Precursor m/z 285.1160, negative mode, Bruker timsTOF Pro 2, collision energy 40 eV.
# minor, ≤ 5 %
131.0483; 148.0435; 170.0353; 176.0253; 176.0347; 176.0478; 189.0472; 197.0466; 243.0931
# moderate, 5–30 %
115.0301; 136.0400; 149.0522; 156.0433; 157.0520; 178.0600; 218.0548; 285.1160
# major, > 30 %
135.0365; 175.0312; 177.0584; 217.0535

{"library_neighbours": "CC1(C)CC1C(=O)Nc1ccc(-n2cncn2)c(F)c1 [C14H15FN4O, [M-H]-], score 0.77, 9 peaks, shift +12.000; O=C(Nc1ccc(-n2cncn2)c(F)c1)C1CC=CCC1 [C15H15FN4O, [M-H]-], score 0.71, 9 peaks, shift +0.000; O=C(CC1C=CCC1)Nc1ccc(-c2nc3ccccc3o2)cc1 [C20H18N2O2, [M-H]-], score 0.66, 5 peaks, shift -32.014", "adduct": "[M-H]-", "candidate_formulas": "C7H17ClF2N8 (0.0 ppm), C15H15FN4O (+1.0 ppm), C11H23FO5S (-6.1 ppm), C9H20ClFN4O3 (+8.7 ppm), C8H20FN4O4P (+9.3 ppm); 31 CHNOPSFCl formulas within 10 ppm", "formula": "C15H15FN4O", "fragments": "217.0535 C10H6FN4O-, 197.0466 C10H5N4O-, 177.0584 C8H6FN4-, 157.0520 C8H5N4-", "smiles": "O=C(CC1C=CCC1)Nc1ccc(-n2cncn2)c(F)c1", "name": "2-(cyclopent-2-en-1-yl)-N-[3-fluoro-4-(1H-1,2,4-triazol-1-yl)phenyl]acetamide"}
